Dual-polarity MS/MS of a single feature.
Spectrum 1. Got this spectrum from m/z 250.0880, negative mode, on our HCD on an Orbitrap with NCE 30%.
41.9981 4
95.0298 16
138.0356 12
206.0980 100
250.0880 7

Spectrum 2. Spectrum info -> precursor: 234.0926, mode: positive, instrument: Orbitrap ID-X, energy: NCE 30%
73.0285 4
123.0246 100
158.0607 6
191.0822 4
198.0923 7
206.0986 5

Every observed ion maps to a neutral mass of 251.0953 from 250.0880 as [M-H]-; 251.0959 from 234.0926 as [M+H-H2O]+.
Question: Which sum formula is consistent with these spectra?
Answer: C13H14FNO3
Question: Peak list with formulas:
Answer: from the [M+H-H2O]+ precursor, 206.0986 C12H13FNO+; 198.0923 C10H13FNO2+; 123.0246 C7H4FO+; 73.0285 C3H5O2+
Question: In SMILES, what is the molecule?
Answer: O=C(O)C1CCCN(C(=O)c2ccc(F)cc2)C1
